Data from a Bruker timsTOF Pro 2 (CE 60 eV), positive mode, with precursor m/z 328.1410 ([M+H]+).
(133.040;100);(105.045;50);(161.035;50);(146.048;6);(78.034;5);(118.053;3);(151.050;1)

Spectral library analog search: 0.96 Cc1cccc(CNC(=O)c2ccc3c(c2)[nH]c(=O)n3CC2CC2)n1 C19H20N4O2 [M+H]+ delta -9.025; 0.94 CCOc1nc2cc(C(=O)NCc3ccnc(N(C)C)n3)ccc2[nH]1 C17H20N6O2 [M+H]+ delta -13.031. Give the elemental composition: C16H17N5O3. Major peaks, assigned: 161.035 C8H5N2O2+; 133.040 C7H5N2O+; 105.045 C6H5N2+. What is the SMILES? CN(Cc1ncon1)C(=O)c1ccc2c(c1)[nH]c(=O)n2CC1CC1.
